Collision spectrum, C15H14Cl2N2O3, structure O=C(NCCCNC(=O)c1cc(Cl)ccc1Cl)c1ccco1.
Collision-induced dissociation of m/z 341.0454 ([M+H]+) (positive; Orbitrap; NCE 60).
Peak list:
#m/e	I(rel)
172.955	1.000
152.070	0.101
124.039	0.114
95.012	0.564
